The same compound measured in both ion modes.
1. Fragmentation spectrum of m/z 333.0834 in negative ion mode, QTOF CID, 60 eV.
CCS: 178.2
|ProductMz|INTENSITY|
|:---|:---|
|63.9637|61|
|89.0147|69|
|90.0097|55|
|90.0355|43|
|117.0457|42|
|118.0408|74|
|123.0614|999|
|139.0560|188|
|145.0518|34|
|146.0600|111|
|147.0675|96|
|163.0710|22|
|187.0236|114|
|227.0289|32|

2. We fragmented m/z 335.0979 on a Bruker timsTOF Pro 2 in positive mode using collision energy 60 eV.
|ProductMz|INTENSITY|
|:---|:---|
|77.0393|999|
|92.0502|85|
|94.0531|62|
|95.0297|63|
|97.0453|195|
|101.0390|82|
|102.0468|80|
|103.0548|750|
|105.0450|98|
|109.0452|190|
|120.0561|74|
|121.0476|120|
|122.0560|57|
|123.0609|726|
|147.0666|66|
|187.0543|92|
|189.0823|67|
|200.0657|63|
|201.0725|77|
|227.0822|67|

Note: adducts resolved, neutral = 334.0907 from 333.0834 as [M-H]-; 334.0906 from 335.0979 as [M+H]+.
1. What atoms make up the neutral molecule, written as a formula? C15H15FN4O2S
2. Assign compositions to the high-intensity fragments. from the [M+H]+ precursor, 123.0609 C8H8F+, 109.0452 C7H6F+, 105.0450 C6H5N2+, 103.0548 C8H7+, 101.0390 C8H5+
3. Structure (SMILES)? Cc1cc(S(=O)(=O)Nc2[nH]nc(C3CC3)c2C#N)cc(C)c1F
4. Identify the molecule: N-(4-cyano-3-cyclopropyl-1H-pyrazol-5-yl)-4-fluoro-3,5-dimethylbenzene-1-sulfonamide
